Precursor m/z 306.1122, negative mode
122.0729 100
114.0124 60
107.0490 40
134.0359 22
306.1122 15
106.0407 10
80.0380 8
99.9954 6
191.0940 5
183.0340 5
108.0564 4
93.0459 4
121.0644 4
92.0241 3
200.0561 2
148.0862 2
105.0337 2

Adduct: [M-H]-
Neutral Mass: 307.1200
Candidate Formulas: C14H18ClN5O (-1.7 ppm), C7H17F4N7S (-2.4 ppm), C6H20Cl2FN9 (-2.6 ppm); 38 CHNOPSFCl formulas within 10 ppm
Formula: C14H18ClN5O
Precursor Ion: C14H17ClN5O-
Smiles: CN1CCN(C(=O)c2cc(Cl)cn2C)CC1c1ncc[nH]1
Instrument: Bruker timsTOF Pro 2
Collision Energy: 40 eV
Ccs: 167.9
